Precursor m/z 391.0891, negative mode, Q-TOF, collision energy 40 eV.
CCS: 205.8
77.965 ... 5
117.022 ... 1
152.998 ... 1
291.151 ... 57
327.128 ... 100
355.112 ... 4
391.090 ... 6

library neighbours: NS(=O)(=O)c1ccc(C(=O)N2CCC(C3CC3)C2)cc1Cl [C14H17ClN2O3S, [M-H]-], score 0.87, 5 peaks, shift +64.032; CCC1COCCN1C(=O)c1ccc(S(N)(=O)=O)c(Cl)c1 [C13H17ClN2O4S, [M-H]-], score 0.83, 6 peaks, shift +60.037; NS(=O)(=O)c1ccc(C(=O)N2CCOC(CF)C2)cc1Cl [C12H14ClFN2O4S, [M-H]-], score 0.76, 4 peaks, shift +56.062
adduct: [M-H]-
formula: C19H21ClN2O3S
fragments: 355.112 C19H19N2O3S-; 77.965 NO2S-
rdbe: 10
name: 2-chloro-4-[4-(2-methylphenyl)piperidine-1-carbonyl]benzene-1-sulfonamide
smiles: Cc1ccccc1C1CCN(C(=O)c2ccc(S(N)(=O)=O)c(Cl)c2)CC1
